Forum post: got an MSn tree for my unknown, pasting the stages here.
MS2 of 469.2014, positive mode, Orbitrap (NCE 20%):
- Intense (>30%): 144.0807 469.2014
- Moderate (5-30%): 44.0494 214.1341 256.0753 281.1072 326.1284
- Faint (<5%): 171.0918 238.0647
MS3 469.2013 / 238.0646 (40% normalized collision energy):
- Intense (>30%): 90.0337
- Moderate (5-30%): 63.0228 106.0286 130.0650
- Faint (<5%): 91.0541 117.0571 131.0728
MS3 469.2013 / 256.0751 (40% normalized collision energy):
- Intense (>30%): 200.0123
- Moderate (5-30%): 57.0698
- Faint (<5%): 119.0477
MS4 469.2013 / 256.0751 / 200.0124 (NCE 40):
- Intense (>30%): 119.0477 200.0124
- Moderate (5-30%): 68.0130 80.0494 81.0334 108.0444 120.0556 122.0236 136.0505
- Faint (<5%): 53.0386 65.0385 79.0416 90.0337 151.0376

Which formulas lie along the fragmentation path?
C23H29N6O3S+, minus C13H17N3O gives C10H12N3O2S+
adduct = [M+H]+
formula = C23H28N6O3S
smiles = O=S(=O)(c1ccc2c(c1)nnn2C(C)CC)N(C)CC(=O)NCCc1c[nH]c2ccccc12
